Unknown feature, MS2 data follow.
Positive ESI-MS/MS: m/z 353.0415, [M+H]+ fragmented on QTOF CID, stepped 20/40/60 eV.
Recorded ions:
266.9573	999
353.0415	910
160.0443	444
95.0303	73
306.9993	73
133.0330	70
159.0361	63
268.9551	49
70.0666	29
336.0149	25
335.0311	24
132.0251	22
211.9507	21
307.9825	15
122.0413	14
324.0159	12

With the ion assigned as [M+H]+, the free molecule has mass 353.0415 - 1.0073 = 352.0342.
Elemental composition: C14H14BrFN4O, +2.1 ppm, RDBE 9.
MS2 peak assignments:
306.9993 C12H9BrFN4+, loss of C2H6O
266.9573 C10H5BrFN2O+, loss of C4H10N2
160.0443 C9H5FN2+, loss of C5H10BrN2O
159.0361 C9H4FN2+, loss of C5H11BrN2O
95.0303 C6H4F+, loss of C8H11BrN4O
Observed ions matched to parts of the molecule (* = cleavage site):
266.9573 *C(=O)c1nn(-c2ccc(F)cc2)cc1Br
160.0443 *c1cn(-c2ccc(F)cc2)nc1*
159.0361 *c1cn(-c2ccc(F)cc2)nc1*
95.0303 *c1ccc(F)cc1
All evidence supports C14H14BrFN4O with the connectivity NC1CCN(C(=O)c2nn(-c3ccc(F)cc3)cc2Br)C1.
